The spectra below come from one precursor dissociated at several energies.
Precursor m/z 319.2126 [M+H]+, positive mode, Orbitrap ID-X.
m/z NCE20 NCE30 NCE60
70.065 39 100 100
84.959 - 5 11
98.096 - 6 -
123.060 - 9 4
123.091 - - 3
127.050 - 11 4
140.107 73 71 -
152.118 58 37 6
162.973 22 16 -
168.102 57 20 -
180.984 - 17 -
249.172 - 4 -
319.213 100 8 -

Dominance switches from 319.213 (C17H27N4O2+) to 70.065 (C4H8N+) across the collision energy range.
Question: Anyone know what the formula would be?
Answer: C17H26N4O2
Question: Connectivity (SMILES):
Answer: C1CCC(C(=O)N2CCC(c3nccn3C)C2)N1C(=O)CCC
